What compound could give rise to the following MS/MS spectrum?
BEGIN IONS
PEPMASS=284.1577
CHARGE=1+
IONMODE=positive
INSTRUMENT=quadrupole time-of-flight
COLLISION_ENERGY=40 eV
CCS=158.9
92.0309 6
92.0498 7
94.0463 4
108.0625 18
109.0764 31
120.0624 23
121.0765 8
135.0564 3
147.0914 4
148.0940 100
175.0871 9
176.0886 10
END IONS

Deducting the [M+H]+ adduct from the precursor gives 284.1577 - 1.0073 = 283.1504 Da.
Formula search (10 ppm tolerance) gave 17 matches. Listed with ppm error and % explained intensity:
C9H17N9O2 -0.3 ppm, 77%
C11H20F3N3O2 -1.2 ppm, 72%
C14H19F2N3O +2.8 ppm, 100%
C7H16F3N9 +8.3 ppm, 92%
The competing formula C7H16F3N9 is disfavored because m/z 135.0564, explained by C14H19F2N3O as C7H7N2O+, is not a subformula ion of it.
The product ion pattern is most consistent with C14H19F2N3O (mass error +2.8 ppm, RDBE 6).
Fragment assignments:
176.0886 C8H12F2NO+, loss of C6H8N2
175.0871 C10H11N2O+, loss of C4H9F2N
148.0940 C7H12F2N+, loss of C7H8N2O
121.0765 C7H9N2+, loss of C7H11F2NO
120.0624 C5H8F2N+, loss of C9H12N2O
109.0764 C6H9N2+, loss of C8H11F2NO
108.0625 C4H8F2N+, loss of C10H12N2O
Bond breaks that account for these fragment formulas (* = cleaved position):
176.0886 *C(=O)C1CCCN(CC(F)F)C1
148.0940 *C1CCCN(CC(F)F)C1
109.0764 *Nc1ccc(C)cn1
The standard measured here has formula C14H19F2N3O and structure Cc1ccc(NC(=O)C2CCCN(CC(F)F)C2)nc1.
